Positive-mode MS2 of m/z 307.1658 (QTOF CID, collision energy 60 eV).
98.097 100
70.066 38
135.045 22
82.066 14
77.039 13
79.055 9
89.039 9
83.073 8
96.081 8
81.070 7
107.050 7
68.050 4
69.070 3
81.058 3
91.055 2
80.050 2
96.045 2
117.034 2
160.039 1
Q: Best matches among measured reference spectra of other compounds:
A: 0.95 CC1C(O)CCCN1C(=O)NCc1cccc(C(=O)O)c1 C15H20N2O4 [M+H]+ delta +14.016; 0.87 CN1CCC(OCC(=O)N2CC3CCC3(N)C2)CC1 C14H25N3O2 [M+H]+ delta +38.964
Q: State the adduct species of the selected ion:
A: [M+H]+
Q: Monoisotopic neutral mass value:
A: 306.1580
Q: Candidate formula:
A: C16H22N2O4
Q: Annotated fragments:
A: 135.045 C8H7O2+; 98.097 C6H12N+; 89.039 C7H5+; 83.073 C5H9N+; 82.066 C5H8N+; 79.055 C6H7+; 77.039 C6H5+; 70.066 C4H8N+
Q: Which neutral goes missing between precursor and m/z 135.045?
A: C8H16N2O2
Q: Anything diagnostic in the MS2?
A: 77.039 = phenyl
Q: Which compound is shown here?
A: 3-{[(3-methoxy-3-methylpiperidine-1-carbonyl)amino]methyl}benzoic acid
Q: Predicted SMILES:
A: COC1(C)CCCN(C(=O)NCc2cccc(C(=O)O)c2)C1
